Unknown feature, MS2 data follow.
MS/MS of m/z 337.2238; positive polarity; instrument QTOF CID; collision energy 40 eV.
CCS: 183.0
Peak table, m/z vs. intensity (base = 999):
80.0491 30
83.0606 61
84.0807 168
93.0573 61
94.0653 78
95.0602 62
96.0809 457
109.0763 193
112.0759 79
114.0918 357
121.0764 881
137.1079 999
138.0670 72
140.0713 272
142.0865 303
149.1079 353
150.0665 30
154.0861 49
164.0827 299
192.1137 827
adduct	[M+H]+
formula	C17H28N4O3
smiles	COC1(CO)CCCN(C(=O)NCc2c(C3CCC3)cnn2C)C1
